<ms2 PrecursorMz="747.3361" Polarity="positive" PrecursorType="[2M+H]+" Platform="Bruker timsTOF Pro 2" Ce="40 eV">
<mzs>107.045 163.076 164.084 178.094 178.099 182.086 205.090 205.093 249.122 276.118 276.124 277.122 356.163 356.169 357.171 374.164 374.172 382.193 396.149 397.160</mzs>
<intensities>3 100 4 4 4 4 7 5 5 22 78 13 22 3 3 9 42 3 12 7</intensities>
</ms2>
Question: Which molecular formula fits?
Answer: C19H23N3O5
Question: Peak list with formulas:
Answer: 374.172 C19H24N3O5+, 249.122 C13H17N2O3+, 163.076 C10H11O2+
Question: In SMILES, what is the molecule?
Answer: CC=Cc1ccc(OCC(=O)N(C)CC(=O)Nc2cc(C)on2)c(OC)c1
